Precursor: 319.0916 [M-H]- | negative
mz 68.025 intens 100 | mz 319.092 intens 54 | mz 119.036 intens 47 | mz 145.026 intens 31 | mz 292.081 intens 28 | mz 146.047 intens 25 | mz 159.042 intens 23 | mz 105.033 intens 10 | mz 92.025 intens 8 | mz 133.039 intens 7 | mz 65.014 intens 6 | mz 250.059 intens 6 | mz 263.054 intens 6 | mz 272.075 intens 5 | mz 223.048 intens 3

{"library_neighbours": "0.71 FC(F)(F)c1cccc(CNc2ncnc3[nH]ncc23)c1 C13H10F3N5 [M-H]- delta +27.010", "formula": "C14H11F3N6", "precursor_ion": "C14H10F3N6-", "smiles": "FC(F)(F)c1cccc(CNc2cc(-n3cncn3)ncn2)c1", "instrument": "Orbitrap ID-X", "collision_energy": "45% (normalized)"}
